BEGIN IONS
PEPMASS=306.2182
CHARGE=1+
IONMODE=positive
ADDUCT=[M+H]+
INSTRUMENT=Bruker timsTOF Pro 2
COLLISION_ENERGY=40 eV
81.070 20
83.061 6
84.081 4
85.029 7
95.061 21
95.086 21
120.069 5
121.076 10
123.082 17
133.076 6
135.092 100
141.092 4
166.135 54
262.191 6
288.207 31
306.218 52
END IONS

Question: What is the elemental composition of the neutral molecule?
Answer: C17H27N3O2
Question: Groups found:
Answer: amide, imidazole
Question: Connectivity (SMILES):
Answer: CC1CCC(CCC(=O)N(C)CC2CCc3nccn3C2)O1
